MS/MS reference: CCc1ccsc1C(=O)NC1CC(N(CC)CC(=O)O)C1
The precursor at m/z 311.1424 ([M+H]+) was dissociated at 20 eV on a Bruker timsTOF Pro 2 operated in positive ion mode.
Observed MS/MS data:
major (above 30% of base peak): [139.0221, 208.0796, 311.1430]
moderate (5-30%): [156.1026, 265.1368]
minor (below 5%): [104.0710, 127.1240, 141.0185, 210.0760]
CCS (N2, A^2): 172.2
